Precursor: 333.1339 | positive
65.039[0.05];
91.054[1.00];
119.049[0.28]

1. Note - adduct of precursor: [M+H]+
2. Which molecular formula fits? C19H16N4O2
3. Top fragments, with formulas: 119.049 C8H7O+; 91.054 C7H7+
4. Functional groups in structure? amide, benzene ring
5. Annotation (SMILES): Cc1ccc(C(=O)Nc2ccccc2NC(=O)c2ccnnc2)cc1
6. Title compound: N-[2-(4-methylbenzamido)phenyl]pyridazine-4-carboxamide
7. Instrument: Bruker timsTOF Pro 2
8. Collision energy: 60 eV
9. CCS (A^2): 186.3
